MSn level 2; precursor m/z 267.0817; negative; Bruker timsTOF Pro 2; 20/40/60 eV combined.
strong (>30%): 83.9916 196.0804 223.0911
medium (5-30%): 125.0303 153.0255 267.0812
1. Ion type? [M-H]-
2. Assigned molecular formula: C12H16N2O3S
3. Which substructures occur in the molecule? carboxylic acid; amide; pyrrolidine; thiazole
4. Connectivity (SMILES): CCCC1(C(=O)O)CCCN1C(=O)c1cncs1
